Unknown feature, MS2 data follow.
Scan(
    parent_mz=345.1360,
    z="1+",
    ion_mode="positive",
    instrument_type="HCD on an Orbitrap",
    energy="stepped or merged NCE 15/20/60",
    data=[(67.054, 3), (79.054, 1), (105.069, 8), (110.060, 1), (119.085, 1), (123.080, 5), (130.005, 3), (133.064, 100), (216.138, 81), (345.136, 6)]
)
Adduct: [M+H]+
Neutral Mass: 344.1292
Formula: C19H21ClN2O2
Rdbe: 10
Smiles: Cc1ccc(C(=O)N2CCC(Oc3ncccc3Cl)CC2)cc1C
